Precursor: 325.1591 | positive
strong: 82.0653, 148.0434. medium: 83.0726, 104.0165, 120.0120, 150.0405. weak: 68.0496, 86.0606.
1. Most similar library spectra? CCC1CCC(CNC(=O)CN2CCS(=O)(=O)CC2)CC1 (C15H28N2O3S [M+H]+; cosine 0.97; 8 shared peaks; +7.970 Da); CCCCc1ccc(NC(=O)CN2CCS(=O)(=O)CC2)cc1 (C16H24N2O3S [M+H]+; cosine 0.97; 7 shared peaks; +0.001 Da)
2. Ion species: [M+H]+
3. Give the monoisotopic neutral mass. 324.1508
4. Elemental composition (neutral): C16H24N2O3S
5. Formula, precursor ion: C16H25N2O3S+
6. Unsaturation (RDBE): 6
7. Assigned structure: CCc1cccc(CC)c1NC(=O)CN1CCS(=O)(=O)CC1
8. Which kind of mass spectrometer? Bruker timsTOF Pro 2
9. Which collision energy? 60 eV
10. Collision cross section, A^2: 181.9
